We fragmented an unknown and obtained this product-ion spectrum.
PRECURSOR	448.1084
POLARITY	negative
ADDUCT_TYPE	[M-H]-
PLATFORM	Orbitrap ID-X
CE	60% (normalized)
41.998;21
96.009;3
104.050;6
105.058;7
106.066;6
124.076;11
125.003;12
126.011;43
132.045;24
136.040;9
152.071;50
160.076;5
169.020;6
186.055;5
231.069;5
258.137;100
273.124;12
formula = C21H24ClN3O4S
smiles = CCC1CC(C(=O)Nc2ccc(C)c(S(=O)(=O)Nc3ccc(Cl)cc3)c2)CC(=O)N1
